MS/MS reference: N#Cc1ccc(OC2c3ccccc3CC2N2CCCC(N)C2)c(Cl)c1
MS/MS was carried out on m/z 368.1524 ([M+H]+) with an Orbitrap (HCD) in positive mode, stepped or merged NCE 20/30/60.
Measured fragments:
DOMINANT: [84.0807 [C5H10N+], 57.0573 [C3H7N+], 116.0620 [C9H8+], 351.1258 [C21H20ClN2O+]]
INTERMEDIATE: [198.1279 [C14H16N+], 215.1547 [C14H19N2+], 100.0995 [C5H12N2+], 368.1526 [C21H23ClN3O+], 56.0494 [C3H6N+], 199.1357 [C14H17N+], 70.0650 [C4H8N+]]
MINOR: [129.0699 [C10H9+], 115.0543 [C9H7+], 44.0494 [C2H6N+], 58.0651 [C3H8N+], 99.0916 [C5H11N2+], 216.1624 [C14H20N2+], 83.0729 [C5H9N+], 72.0681 [C3H8N2+]]
